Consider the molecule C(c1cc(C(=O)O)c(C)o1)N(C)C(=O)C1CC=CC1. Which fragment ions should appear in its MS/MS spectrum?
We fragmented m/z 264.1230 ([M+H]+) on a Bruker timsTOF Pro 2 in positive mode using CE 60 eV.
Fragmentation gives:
79.018 32
93.034 33
121.029 100
139.039 11
